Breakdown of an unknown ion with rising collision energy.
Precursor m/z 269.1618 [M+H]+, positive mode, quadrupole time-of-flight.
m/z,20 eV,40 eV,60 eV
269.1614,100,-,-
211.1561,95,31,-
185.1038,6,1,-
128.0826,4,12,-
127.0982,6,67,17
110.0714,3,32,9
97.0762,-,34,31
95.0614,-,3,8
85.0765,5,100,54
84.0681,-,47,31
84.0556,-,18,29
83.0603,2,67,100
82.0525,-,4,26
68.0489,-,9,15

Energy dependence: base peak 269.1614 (C12H21N4O3+) at low CE -> 83.0603 (C4H7N2+) at high CE.
What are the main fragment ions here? 211.1561 C10H19N4O+; 127.0982 C5H11N4+; 110.0714 C5H8N3+; 97.0762 C5H9N2+; 85.0765 C4H9N2+; 84.0681 C4H8N2+; 84.0556 C3H6N3+; 83.0603 C4H7N2+. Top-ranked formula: C12H20N4O3. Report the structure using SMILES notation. CC(C)(C)c1nc(N2CCN(C(=O)CO)CC2)no1. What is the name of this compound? 1-[4-(5-tert-butyl-1,2,4-oxadiazol-3-yl)piperazin-1-yl]-2-hydroxyethan-1-one.
